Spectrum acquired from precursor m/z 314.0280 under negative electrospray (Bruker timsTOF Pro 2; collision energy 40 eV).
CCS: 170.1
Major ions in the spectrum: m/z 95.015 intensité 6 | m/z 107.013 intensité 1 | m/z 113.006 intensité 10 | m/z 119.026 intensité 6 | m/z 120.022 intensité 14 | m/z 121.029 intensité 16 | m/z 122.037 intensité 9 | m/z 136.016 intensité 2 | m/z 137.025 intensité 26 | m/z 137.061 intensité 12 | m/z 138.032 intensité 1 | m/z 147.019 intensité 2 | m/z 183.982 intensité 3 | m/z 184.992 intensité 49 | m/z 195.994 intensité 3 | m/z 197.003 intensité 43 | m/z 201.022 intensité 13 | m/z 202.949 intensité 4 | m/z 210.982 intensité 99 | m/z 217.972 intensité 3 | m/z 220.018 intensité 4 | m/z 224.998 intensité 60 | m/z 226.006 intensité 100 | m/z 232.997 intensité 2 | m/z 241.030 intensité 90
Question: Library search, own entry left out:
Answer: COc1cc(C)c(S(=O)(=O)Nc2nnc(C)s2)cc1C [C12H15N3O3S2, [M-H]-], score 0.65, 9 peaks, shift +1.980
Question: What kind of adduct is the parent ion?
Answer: [M-H]-
Question: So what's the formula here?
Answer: C11H13N3O4S2
Question: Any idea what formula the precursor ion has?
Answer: C11H12N3O4S2-
Question: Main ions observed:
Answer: 201.022 C8H9O4S-, 184.992 C7H5O4S-, 137.061 C8H9O2-, 121.029 C7H5O2-
Question: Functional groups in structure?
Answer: methoxy, sulfonamide, benzene ring
Question: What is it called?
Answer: 3,4-dimethoxy-N-(5-methyl-1,3,4-thiadiazol-2-yl)benzene-1-sulfonamide
Question: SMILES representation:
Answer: COc1ccc(S(=O)(=O)Nc2nnc(C)s2)cc1OC
